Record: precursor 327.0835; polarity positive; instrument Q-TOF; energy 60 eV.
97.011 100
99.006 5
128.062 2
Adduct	[M+H]+
Neutral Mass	326.0759
Candidate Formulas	C12H18ClF2N2O2P (-0.1 ppm), C14H18N2O3S2 (+1.0 ppm), C9H19ClF3N2O3P (-3.6 ppm), C7H7F5N10 (-4.0 ppm); 84 CHNOPSFCl formulas within 10 ppm
Formula	C14H18N2O3S2
Precursor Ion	C14H19N2O3S2+
Groups	methoxy; aniline nitrogen; sulfonamide; benzene ring; thiophene
Smiles	COc1cc(NCc2cccs2)ccc1S(=O)(=O)N(C)C
